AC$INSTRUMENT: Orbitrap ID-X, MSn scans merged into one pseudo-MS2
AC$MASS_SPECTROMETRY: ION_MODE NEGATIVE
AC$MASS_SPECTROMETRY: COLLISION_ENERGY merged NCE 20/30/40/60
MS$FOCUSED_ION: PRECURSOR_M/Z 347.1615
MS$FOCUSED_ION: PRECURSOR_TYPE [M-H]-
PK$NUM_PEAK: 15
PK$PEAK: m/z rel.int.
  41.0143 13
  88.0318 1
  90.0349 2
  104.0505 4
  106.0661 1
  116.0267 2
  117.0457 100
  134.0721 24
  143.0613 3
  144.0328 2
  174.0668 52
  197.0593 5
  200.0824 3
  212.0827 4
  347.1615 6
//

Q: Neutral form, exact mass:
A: 348.1699
Q: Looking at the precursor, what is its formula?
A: C19H19N6O-
Q: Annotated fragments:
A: 212.0827 C12H10N3O-, 200.0824 C11H10N3O-, 174.0668 C9H8N3O-, 134.0721 C7H8N3-, 117.0457 C7H5N2-, 104.0505 C7H6N-
Q: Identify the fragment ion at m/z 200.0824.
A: C11H10N3O-
Q: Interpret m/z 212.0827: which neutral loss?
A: C7H9N3
Q: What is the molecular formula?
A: C19H20N6O
Q: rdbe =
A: 13
Q: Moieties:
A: amide, benzene ring, pyrazole
Q: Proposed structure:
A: CN(C(=O)c1n[nH]c2ccccc12)C1CN(c2cc3c(nn2)CCC3)C1
